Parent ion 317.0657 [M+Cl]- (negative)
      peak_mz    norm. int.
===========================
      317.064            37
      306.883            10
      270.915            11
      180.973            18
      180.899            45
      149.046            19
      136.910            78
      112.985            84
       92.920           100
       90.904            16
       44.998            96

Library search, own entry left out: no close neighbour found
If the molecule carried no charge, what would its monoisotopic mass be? 282.0964
Possible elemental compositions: C11H14N4O5 (-0.4 ppm), C10H20FN2O2PS (-1.5 ppm), C8H15FN4O6 (-4.5 ppm); 16 CHNOPSFCl formulas within 5 ppm
Assigned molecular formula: C11H14N4O5
Formula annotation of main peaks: 149.046 C6H5N4O-
Rings/DBs: 7
Assigned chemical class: Purine nucleosides
Present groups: alcohol; imidazole; pyrimidine
What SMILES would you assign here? Cn1cnc2c(ncn2C2OC(CO)C(O)C2O)c1=O
Identify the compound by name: 1-Methylinosine
MS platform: Orbitrap ID-X, MSn scans merged into one pseudo-MS2
Energy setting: stepped or merged NCE 15/20/40/60
